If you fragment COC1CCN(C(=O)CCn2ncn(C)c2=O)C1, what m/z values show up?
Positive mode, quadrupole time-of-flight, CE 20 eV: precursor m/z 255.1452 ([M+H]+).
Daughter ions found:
abundant [above 30% of base peak]: [154.062, 255.146]
less abundant [5-30%]: [156.103, 100.051, 112.051, 102.092]
Collision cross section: 155.8
